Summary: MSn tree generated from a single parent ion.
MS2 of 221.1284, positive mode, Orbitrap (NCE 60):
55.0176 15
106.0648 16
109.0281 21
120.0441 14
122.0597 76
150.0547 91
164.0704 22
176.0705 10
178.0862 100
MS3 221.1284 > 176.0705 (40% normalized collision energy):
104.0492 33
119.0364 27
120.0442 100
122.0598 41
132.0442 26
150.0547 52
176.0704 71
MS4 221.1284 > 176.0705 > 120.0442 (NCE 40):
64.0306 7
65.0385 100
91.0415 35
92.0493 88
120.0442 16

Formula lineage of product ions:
C12H17N2O2+ -(C2H7N)-> C10H10NO2+ -(C3H4O)-> C7H6NO+
adduct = [M+H]+
formula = C12H16N2O2
smiles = c1cc2c(c(N3CCNCC3)c1)OCCO2
name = Eltoprazine
